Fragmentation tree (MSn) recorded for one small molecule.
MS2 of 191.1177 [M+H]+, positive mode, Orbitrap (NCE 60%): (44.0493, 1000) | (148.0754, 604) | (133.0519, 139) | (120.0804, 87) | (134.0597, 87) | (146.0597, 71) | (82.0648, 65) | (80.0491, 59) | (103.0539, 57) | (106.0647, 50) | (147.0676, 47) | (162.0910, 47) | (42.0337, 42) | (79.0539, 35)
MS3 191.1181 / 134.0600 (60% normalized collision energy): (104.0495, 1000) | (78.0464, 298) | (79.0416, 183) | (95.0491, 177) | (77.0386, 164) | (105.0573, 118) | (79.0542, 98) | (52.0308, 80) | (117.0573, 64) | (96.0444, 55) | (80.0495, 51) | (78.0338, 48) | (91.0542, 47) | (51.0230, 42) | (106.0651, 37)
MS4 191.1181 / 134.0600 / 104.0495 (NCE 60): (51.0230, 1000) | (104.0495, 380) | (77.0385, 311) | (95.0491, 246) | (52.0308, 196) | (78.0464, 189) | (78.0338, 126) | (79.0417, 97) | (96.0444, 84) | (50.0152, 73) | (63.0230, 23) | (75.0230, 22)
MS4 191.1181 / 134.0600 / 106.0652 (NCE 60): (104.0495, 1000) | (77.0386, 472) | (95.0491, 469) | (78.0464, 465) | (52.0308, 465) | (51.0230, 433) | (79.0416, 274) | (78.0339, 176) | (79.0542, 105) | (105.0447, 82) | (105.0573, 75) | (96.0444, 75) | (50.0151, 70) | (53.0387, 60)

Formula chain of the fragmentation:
C11H15N2O+, minus C3H7N gives C8H8NO+, minus CH2O gives C7H6N+
C11H15N2O+, minus C3H7N gives C8H8NO+, minus CO gives C7H8N+
{"formula": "C11H14N2O", "class": "Cytisine and derivatives", "name": "Cytisine", "smiles": "O=c1cccc2n1CC1CNCC2C1", "main_family": "Fabaceae"}
